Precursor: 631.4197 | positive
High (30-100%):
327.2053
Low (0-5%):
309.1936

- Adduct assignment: [2M+Na]+
- Formula: C18H28N2O2
- Instrument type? Bruker timsTOF Pro 2
- Collision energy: 60 eV
- Collision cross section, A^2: 242.5
